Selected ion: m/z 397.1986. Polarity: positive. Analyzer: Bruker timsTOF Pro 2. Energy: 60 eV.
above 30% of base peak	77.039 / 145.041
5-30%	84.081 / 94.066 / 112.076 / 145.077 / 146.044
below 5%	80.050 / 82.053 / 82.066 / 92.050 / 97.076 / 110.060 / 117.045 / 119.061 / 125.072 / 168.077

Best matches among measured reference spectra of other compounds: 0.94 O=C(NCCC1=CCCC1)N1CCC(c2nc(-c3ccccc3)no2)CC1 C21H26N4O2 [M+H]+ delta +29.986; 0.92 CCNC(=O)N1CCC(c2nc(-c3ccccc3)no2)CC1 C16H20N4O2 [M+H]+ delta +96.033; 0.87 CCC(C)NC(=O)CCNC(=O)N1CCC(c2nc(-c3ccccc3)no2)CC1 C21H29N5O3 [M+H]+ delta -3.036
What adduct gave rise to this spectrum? [M+H]+
Best-fit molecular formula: C20H24N6O3
Peak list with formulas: 145.041 C8H5N2O+, 112.076 C6H10NO+, 94.066 C6H8N+, 84.081 C5H10N+, 77.039 C6H5+
Compute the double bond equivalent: 12
What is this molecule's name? N-[3-(3-methyl-1,2,4-oxadiazol-5-yl)propyl]-4-(3-phenyl-1,2,4-oxadiazol-5-yl)piperidine-1-carboxamide
Translate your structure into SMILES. Cc1noc(CCCNC(=O)N2CCC(c3nc(-c4ccccc4)no3)CC2)n1
